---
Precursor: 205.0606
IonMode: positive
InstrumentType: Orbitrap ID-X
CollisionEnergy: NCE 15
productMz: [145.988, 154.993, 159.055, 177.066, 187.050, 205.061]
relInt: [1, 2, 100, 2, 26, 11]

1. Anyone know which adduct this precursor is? [M+H]+
2. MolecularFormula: C10H8N2O3
3. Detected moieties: carboxylic acid, benzene ring
4. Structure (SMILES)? O=C(O)Cn1ncc2ccccc2c1=O
